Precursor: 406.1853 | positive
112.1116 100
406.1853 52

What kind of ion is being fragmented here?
[M+H]+
Suggest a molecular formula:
C20H22F3N5O
For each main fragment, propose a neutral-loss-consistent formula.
112.1116 C7H14N+
To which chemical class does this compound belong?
Organoheterocyclic compounds > Azoles > Imidazoles
Proposed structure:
CN1CCC(CNc2ccc3ncc(-c4cccc(OC(F)(F)F)c4)n3n2)CC1
MS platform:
Orbitrap ID-X
Energy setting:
20% (normalized)
